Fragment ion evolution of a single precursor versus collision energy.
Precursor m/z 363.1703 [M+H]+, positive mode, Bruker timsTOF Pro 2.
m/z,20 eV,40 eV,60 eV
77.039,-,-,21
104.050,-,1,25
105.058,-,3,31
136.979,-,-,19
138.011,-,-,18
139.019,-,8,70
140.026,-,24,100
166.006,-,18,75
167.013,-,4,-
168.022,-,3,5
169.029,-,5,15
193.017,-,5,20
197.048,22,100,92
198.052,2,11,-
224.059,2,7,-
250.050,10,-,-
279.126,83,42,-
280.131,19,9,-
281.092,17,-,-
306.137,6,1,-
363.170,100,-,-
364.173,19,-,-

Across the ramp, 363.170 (C17H24ClN6O+) is the base peak at the low end and 140.026 (C7H7ClN+) at the high end.
FRAGMENTS: 281.092 C11H14ClN6O+; 279.126 C15H20ClN2O+; 197.048 C9H10ClN2O+; 193.017 C9H6ClN2O+; 166.006 C8H5ClNO+; 140.026 C7H7ClN+; 138.011 C7H5ClN+; 136.979 C7H2ClO+
FORMULA: C17H23ClN6O
SMILES: CN(C(=O)c1ccc(NCc2nnnn2C)cc1Cl)C1CCCCC1
NAME: 2-chloro-N-cyclohexyl-N-methyl-4-{[(1-methyl-1H-1,2,3,4-tetrazol-5-yl)methyl]amino}benzamide
